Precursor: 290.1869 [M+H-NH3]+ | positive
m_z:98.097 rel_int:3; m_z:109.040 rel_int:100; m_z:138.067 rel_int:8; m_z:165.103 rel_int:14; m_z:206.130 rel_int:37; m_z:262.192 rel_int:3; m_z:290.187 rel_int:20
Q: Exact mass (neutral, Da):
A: 306.2056
Q: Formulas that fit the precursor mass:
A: C13H27FN4O3 (-1.8 ppm), C16H26N4O2 (+1.9 ppm), C14H31N2O3P (-3.5 ppm), C15H31ClN2O2 (-4.0 ppm), C14H25F3N4 (+9.9 ppm); 12 CHNOPSFCl formulas within 10 ppm
Q: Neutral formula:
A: C16H26N4O2
Q: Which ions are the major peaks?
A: 262.192 C15H24N3O+, 206.130 C11H16N3O+, 165.103 C9H13N2O+, 109.040 C5H5N2O+, 98.097 C6H12N+
Q: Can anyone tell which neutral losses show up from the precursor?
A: CO (carbon monoxide) to 262.192
Q: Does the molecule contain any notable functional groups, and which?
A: amide, pyrazole
Q: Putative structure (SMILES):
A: Cc1cc(C(=O)N(CC(N)=O)C2CCCC2)nn1C(C)(C)C
Q: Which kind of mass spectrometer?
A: Bruker timsTOF Pro 2
Q: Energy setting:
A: 20/40/60 eV combined
Q: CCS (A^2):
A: 168.8
